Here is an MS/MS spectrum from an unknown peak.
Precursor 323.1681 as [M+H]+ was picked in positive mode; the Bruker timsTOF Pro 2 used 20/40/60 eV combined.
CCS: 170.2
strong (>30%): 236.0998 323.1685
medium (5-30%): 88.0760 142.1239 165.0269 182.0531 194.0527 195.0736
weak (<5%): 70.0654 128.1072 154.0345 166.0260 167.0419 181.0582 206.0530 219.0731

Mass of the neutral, [M+H]+ basis: 323.1681 - 1.0073 = 322.1608 Da
A 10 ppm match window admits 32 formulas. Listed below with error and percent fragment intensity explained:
C11H26N6OS2 -0.4 ppm, 98%
C16H20F2N4O +0.9 ppm, 98%
C11H18N10O2 -1.9 ppm, 98%
C10H22N6O6 +2.3 ppm, 98%
In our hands C16H20F2N4O and C11H18N10O2 covered the product ions equally; we went with C16H20F2N4O (+0.9 ppm, RDBE 8).
My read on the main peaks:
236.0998 C12H12F2N3+, loss of morpholine (C4H9NO)
182.0531 C8H6F2N3+, loss of C8H15NO
165.0269 C8H3F2N2+, loss of C8H18N2O
142.1239 C8H16NO+, loss of C8H5F2N3
88.0760 C4H10NO+, loss of C12H11F2N3
Which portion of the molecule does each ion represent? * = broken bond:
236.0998 *C(C)(C)CNc1cnc2cc(F)c(F)cc2n1
182.0531 *Nc1cnc2cc(F)c(F)cc2n1
165.0269 *c1cnc2cc(F)c(F)cc2n1
142.1239 *CC(C)(C)N1CCOCC1
Pretty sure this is CC(C)(CNc1cnc2cc(F)c(F)cc2n1)N1CCOCC1 - formula checks out as C16H20F2N4O.
